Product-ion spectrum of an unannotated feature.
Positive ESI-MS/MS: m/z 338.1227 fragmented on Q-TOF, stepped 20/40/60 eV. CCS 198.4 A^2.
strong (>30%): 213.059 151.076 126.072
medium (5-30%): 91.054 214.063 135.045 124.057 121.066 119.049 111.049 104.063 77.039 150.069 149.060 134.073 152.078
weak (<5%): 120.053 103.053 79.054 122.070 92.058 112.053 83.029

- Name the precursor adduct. [M+H]+
- MolecularFormula: C17H20FNO3S
- Connectivity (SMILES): COc1cc(C(C)Nc2ccc(C)c(F)c2)ccc1S(C)(=O)=O
- Proper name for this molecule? 3-fluoro-N-[1-(4-methanesulfonyl-3-methoxyphenyl)ethyl]-4-methylaniline
